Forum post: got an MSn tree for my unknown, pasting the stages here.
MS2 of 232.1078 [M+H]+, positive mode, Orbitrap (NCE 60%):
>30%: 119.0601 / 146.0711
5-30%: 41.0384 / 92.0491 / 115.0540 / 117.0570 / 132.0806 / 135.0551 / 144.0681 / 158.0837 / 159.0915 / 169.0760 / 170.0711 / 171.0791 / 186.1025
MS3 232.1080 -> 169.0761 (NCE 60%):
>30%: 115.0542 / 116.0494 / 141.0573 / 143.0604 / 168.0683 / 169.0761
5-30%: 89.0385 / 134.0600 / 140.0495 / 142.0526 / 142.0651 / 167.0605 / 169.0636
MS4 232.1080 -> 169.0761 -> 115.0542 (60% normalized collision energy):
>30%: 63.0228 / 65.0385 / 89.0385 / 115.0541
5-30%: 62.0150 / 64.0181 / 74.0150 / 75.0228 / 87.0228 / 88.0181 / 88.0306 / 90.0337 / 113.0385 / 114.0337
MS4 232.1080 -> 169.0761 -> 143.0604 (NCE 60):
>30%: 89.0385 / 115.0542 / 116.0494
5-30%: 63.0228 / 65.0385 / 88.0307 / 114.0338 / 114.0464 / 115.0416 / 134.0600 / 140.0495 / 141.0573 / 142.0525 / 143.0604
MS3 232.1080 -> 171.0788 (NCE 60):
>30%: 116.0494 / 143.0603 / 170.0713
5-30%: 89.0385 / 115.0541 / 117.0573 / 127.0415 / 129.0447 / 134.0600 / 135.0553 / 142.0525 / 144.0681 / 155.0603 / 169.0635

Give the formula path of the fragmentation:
C12H14N3O2+ -(CH5NO2)-> C11H9N2+ -(C2H2N2)-> C9H7+
C12H14N3O2+ -(CH5NO2)-> C11H9N2+ -(C2H2)-> C9H7N2+
C12H14N3O2+ -(C2H5O2)-> C10H9N3+
Q: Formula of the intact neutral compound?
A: C12H13N3O2
Q: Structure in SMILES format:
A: n1c(C2CC2)c2cc(C)cnc2n1CC(=O)O
